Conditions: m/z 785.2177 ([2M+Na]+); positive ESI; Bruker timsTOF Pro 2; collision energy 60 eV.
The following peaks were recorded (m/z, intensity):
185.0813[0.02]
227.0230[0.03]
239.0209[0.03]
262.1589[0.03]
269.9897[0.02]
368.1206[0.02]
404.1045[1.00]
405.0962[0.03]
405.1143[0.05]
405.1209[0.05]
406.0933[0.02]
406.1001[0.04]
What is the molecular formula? C20H19N3O3S. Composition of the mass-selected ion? C40H38N6NaO6S2+.
